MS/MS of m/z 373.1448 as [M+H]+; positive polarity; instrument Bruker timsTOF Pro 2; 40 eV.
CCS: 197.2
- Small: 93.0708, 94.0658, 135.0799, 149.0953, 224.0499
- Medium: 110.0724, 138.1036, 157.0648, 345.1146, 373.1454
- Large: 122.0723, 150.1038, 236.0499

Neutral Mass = 372.1368
Precursor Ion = C17H21N6O2S+
Fragments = 236.0499 C10H10N3O2S+, 150.1038 C8H12N3+, 138.1036 C7H12N3+, 122.0723 C6H8N3+, 110.0724 C5H8N3+
Formula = C17H20N6O2S
Rdbe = 11
Groups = aniline nitrogen, benzene ring, pyrimidine
Smiles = Cn1c(CNc2ncnc3ccc(S(C)(=O)=O)cc23)nnc1C1CCC1
Name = N-[(5-cyclobutyl-4-methyl-4H-1,2,4-triazol-3-yl)methyl]-6-methanesulfonylquinazolin-4-amine
